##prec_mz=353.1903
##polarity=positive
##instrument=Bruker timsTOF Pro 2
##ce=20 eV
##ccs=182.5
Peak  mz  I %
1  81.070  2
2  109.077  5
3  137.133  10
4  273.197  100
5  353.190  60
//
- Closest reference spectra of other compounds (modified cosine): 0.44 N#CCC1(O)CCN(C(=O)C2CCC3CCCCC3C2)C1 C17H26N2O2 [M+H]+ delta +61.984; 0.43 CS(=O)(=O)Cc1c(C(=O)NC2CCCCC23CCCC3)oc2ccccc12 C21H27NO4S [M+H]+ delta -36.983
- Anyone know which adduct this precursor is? [M+H]+
- Monoisotopic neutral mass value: 352.1821
- Which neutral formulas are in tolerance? C15H29FN2O4S (-0.5 ppm), C23H25FO2 (-2.4 ppm), C18H28N2O3S (+2.7 ppm), C16H27F3N2OS (+9.7 ppm); 45 CHNOPSFCl formulas within 10 ppm
- What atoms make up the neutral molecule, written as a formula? C18H28N2O3S
- Deduced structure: CS(=O)(=O)C1(c2noc(C3CCCC4CCCCC43)n2)CCCC1
